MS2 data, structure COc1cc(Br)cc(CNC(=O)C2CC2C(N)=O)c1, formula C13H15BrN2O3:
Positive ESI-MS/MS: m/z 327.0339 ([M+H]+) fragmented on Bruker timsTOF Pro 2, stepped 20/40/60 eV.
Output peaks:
{"mz_array": [198.976, 310.008, 168.965, 91.054, 90.047, 112.040, 120.058, 89.039], "intensity_array": [100, 28, 9, 7, 6, 5, 5, 3], "annotation": ["C8H8BrO+", "C13H13BrNO3+", "C7H6Br+", "C7H7+", "C7H6+", "C5H6NO2+", "C8H8O+", "C7H5+"]}
